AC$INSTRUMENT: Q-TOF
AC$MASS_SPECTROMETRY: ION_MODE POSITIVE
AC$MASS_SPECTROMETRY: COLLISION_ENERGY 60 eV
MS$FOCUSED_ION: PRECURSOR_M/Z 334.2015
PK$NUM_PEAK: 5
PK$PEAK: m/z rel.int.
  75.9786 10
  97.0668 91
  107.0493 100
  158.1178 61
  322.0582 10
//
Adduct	[M+H]+
Formula	C19H27NO4
Fragments	158.1178 C8H16NO2+; 107.0493 C7H7O+; 97.0668 C6H9O+
Diagnostic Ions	107.0493 = hydroxybenzyl
Smiles	CC(C)(Cc1ccc(O)cc1)C(=O)N1CCOC2(CCCOC2)C1
Name	1-{1,8-dioxa-4-azaspiro[5.5]undecan-4-yl}-3-(4-hydroxyphenyl)-2,2-dimethylpropan-1-one
